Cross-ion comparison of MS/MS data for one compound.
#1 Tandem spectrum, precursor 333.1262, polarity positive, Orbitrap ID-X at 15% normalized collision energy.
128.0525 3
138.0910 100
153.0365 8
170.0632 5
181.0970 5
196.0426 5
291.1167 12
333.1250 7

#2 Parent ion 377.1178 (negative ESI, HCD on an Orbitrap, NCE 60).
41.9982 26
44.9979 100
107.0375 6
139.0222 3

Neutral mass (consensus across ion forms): 332.1189 from 333.1262 as [M+H]+, 332.1196 from 377.1178 as [M+HCOO]-
MolecularFormula: C17H20N2O3S
MS2 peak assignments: from the [M+H]+ precursor, 291.1167 C15H19N2O2S+; 196.0426 C9H10NO2S+; 181.0970 C9H13N2O2+; 153.0365 C8H9OS+; 138.0910 C8H12NO+
What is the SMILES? CCOc1ccc(NC(=O)NCCc2ccc(C(C)=O)s2)cc1
